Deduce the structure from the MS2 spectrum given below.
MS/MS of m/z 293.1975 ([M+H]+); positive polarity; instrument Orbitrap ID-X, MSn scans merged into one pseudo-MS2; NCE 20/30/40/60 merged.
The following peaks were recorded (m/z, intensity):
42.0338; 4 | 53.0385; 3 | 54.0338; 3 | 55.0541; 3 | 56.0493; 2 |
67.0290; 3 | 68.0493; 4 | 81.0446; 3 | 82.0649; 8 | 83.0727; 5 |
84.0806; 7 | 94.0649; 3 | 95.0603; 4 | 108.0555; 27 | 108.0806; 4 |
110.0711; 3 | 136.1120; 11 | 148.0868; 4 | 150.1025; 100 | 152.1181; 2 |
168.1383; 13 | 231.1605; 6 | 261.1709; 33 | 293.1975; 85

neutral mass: 292.1899
precursor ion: C15H25N4O2+
fragments: 261.1709 C14H21N4O+; 231.1605 C13H19N4+; 168.1383 C10H18NO+; 150.1025 C8H12N3+; 136.1120 C9H14N+; 108.0555 C5H6N3+; 84.0806 C5H10N+; 82.0649 C5H8N+
neutral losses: CH4O (methanol) to 261.1709
diagnostic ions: 84.0806 = tetrahydropyridinium (piperidine type)
formula: C15H24N4O2
rdbe: 6
groups: lactam; methoxy; tertiary amine; piperidine; pyrazole
smiles: COC1CCCN(C2CCCN(c3cnn(C)c3)C2=O)C1
